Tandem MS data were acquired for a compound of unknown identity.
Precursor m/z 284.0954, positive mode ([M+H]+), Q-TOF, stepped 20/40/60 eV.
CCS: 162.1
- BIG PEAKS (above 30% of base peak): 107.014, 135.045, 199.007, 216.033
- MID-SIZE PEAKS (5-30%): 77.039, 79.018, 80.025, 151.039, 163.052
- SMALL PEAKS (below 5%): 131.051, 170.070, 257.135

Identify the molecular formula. C13H17NO4S
Which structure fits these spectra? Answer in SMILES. O=S(=O)(NC1CCCC1)c1ccc2c(c1)OCCO2
